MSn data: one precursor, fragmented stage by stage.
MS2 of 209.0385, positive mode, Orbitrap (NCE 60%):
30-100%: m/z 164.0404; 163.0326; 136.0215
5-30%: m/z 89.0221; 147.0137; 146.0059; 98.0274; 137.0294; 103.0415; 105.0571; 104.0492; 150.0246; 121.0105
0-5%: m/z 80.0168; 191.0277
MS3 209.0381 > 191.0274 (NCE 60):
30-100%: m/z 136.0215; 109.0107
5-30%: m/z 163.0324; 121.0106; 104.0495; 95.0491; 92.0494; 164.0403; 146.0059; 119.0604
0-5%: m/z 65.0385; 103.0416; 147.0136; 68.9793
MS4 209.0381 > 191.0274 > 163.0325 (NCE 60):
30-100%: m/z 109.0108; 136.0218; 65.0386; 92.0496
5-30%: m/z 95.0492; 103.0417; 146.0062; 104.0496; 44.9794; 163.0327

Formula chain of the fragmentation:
C9H9N2O2S+ -(H2O)-> C9H7N2OS+ -(CO)-> C8H7N2S+
1. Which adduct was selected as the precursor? [M+H]+
2. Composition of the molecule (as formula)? C9H8N2O2S
3. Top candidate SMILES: Nc1nc2ccc(CC(=O)O)cc2s1
